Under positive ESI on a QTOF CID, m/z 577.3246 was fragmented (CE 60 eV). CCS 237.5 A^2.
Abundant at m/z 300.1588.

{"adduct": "[2M+Na]+", "neutral_mass": "277.1678", "formula": "C16H23NO3"}
